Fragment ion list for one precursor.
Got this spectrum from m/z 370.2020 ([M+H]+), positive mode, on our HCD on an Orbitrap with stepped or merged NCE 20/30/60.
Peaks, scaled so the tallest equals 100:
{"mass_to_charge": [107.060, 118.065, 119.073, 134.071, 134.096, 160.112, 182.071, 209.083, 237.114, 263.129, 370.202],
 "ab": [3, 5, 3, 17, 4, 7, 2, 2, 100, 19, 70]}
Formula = C23H23N5
Smiles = n12ccnc(N3CCN(c4ccccc4C)CC3)c1cc(-c1ccccc1)n2
Name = 1-(2-METHYLPHENYL)-4-{2-PHENYLPYRAZOLO[1,5-A]PYRAZIN-4-YL}PIPERAZINE
